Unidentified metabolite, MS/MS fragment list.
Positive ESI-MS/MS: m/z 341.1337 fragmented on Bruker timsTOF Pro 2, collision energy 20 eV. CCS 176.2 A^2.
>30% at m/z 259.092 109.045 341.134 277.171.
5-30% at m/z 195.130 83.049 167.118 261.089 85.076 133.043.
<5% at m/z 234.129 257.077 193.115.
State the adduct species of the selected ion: [M+H]+
How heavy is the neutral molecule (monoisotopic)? 340.1257
Q: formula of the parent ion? C16H22FN2O3S+
What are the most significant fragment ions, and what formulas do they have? 259.092 C11H16FN2O2S+, 109.045 C7H6F+, 83.049 C5H7O+
Interpret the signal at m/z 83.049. C5H7O+
Identify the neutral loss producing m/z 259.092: C5H6O
Key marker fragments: 109.045 = fluorobenzyl
What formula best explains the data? C16H21FN2O3S
Total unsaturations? 7
Which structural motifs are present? amide; sulfonamide; benzene ring; piperazine; aryl fluoride
Structure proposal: O=C(C1CCC1)N1CCN(S(=O)(=O)Cc2cccc(F)c2)CC1
